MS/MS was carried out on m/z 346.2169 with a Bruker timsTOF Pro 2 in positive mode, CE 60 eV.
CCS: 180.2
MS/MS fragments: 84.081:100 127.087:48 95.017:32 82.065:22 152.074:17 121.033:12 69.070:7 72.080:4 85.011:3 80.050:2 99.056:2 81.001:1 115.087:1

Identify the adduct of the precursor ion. [M+H]+. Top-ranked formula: C16H31N3O3S. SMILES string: CC(C)=CCN1CCC(NC(=O)N(C)C(C)CS(C)(=O)=O)CC1.
